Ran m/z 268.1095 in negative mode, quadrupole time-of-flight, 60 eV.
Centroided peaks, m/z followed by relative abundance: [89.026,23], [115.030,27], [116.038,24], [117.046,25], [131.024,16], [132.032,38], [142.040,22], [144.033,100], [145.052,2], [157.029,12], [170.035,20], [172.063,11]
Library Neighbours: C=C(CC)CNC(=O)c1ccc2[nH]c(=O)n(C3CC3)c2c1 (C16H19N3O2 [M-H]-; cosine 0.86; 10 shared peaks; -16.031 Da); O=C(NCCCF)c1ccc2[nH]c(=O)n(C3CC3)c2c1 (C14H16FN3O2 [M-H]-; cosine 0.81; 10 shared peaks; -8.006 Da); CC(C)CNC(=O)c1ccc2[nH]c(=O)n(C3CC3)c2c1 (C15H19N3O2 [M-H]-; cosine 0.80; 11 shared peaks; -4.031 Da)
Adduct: [M-H]-
Candidate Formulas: C15H15N3O2 (+1.3 ppm), C12H16FN3O3 (-2.9 ppm), C9H20ClN3O4 (+9.4 ppm), C11H21ClFNO3 (-9.7 ppm); 19 CHNOPSFCl formulas within 10 ppm
Formula: C15H15N3O2
Fragments: 170.035 C9H4N3O-, 144.033 C8H4N2O-, 142.040 C8H4N3-, 132.032 C7H4N2O-, 131.024 C7H3N2O-, 117.046 C7H5N2-, 116.038 C7H4N2-, 115.030 C7H3N2-
Smiles: c12ccc(C(=O)NCC#CC)cc1n(C1CC1)c(=O)[nH]2
